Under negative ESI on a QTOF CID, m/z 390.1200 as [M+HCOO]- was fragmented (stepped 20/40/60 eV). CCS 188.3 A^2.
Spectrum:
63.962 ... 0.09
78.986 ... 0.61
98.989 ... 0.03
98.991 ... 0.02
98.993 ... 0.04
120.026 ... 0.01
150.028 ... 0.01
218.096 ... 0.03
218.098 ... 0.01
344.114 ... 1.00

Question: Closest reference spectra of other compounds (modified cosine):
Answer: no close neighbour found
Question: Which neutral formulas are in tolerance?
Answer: C11H19N7O4S (-0.4 ppm), C14H15F4N5O (+1.5 ppm), C16H21F2NO3S (+2.2 ppm), C8H18ClF2N9O2 (-6.4 ppm), C18H20ClN3O2 (-7.6 ppm); 66 CHNOPSFCl formulas within 10 ppm
Question: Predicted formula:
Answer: C16H21F2NO3S
Question: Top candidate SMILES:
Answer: CS(=O)(=O)CCC(=O)NC(c1ccc(F)cc1F)C1CCCC1
